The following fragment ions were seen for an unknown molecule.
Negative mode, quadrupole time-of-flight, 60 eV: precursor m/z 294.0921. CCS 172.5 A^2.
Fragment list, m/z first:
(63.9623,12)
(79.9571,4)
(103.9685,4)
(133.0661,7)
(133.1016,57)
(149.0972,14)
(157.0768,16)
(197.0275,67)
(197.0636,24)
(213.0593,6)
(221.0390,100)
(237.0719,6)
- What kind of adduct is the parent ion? [M-H]-
- What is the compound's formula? C13H17N3O3S
- What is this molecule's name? 4-tert-butyl-N-(4-methyl-1,2,5-oxadiazol-3-yl)benzene-1-sulfonamide
- Which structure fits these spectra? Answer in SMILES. Cc1nonc1NS(=O)(=O)c1ccc(C(C)(C)C)cc1
